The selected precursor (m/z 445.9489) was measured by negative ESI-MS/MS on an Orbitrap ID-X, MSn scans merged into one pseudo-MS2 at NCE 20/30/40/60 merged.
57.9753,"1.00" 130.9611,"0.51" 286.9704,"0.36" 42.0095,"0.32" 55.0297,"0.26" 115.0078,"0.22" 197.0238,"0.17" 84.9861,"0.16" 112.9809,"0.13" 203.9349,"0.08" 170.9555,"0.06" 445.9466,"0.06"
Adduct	[M-H]-
Formula	C13H11Cl2N7OS3
Rdbe	11
Smiles	Cn1nnnc1SCC(=O)Nc1nnc(SCc2ccc(Cl)c(Cl)c2)s1
Name	N-{5-[(3,4-dichlorobenzyl)sulfanyl]-1,3,4-thiadiazol-2-yl}-2-[(1-methyl-1H-tetrazol-5-yl)sulfanyl]acetamide
